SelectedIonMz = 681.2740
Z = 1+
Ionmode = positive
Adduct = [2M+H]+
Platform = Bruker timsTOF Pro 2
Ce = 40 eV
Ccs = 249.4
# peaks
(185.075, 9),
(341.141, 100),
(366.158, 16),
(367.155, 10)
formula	C18H17FN4O2
fragments	341.141 C18H18FN4O2+
groups	amide; benzene ring; aryl fluoride
smiles	CN(Cc1ccccc1F)C(=O)COc1cccc(-n2cncn2)c1
